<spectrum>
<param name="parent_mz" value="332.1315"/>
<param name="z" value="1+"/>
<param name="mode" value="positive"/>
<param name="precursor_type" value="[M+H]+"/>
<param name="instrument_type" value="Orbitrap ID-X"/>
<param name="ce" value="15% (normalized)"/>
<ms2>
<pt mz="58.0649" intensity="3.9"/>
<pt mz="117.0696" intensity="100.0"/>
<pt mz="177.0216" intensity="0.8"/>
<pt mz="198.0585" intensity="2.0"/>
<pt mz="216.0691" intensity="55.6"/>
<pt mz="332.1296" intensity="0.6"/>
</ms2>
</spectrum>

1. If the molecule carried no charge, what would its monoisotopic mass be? 331.1242
2. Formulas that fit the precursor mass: C18H21NO3S (0.0 ppm), C13H24F3NOS2 (-2.8 ppm), C18H19ClFN3 (-2.8 ppm), C9H22ClN5O6 (-4.9 ppm); 28 CHNOPSFCl formulas within 5 ppm
3. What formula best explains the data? C18H21NO3S
4. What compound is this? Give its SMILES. C=CCN(C(=O)CC1C=CS(=O)(=O)C1)C1CCc2ccccc21
